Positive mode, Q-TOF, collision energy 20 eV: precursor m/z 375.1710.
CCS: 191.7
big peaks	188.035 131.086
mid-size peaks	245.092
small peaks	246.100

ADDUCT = [M+H]+
NEUTRAL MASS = 374.1630
FORMULA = C23H22N2O3
GROUPS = amide; imide; benzene ring
SMILES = CN1C(=O)c2ccc(C(=O)N(C3CC3)C3CCCc4ccccc43)cc2C1=O
